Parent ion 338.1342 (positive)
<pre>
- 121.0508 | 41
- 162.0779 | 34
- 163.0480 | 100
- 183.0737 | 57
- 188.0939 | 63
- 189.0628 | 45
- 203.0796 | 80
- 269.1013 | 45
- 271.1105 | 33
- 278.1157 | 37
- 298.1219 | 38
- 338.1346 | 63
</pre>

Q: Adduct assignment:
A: [M+H]+
Q: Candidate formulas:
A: C11H23F3NO5P (+1.0 ppm), C16H17F6N (+1.2 ppm), C14H14F3N7 (+1.9 ppm), C15H28ClNOS2 (-9.4 ppm); 59 CHNOPSFCl formulas within 10 ppm
Q: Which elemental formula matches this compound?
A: C14H14F3N7
Q: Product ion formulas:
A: 203.0796 C9H10F3N2+, 189.0628 C8H8F3N2+, 188.0939 C9H10N5+, 183.0737 C9H9F2N2+, 163.0480 C6H6F3N2+
Q: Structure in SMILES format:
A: FC(F)(F)c1cnc(C2CCCN(c3cncc4nncn34)C2)[nH]1
Q: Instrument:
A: Bruker timsTOF Pro 2
Q: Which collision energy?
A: 40 eV
Q: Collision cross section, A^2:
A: 167.9
